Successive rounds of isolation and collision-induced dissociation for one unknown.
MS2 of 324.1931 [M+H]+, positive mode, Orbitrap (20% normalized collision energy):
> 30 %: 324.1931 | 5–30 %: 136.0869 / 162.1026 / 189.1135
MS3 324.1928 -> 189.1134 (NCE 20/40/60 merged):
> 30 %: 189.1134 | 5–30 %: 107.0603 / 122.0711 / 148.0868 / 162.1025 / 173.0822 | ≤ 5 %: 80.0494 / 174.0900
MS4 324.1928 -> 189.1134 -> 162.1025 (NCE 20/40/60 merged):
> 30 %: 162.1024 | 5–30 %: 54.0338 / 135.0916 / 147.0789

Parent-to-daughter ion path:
C17H22N7+ -(C7H9N3)-> C10H13N4+ -(CHN)-> C9H12N3+
Neutral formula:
C17H21N7
Compound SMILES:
Cc1cc(N2CCN(c3ncncc3C)CC2)n2nc(C)cc2n1
